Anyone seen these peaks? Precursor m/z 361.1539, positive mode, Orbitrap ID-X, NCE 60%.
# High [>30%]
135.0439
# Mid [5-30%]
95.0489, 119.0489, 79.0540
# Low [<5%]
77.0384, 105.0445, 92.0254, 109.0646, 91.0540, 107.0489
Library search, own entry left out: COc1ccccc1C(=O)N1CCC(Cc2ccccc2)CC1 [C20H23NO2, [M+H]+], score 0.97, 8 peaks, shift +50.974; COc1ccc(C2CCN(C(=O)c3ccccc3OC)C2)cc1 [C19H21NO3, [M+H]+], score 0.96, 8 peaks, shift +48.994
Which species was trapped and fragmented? [M+H]+
What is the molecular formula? C22H20N2O3
Characteristic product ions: 135.0439 = methylenedioxybenzyl or methoxybenzoyl; 77.0384 = phenyl
Structure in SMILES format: c1ccc(C(=O)Nc2cccc(NC(=O)c3ccccc3OC)c2)cc1C
